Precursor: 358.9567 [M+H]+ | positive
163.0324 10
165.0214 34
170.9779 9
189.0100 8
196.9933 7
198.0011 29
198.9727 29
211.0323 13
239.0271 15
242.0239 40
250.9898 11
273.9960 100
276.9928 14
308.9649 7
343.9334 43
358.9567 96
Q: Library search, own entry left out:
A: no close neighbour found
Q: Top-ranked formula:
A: C14H9Cl3N2OS
Q: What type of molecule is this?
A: Organooxygen compounds / Ethers
Q: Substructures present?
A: thioether; benzene ring; imidazole; aryl chloride
Q: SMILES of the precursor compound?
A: c1(Oc2cccc(Cl)c2Cl)cc2nc(SC)[nH]c2cc1Cl
Q: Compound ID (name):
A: Triclabendazole
Q: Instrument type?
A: Orbitrap ID-X, MSn scans merged into one pseudo-MS2
Q: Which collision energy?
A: merged NCE 20/40/45/60
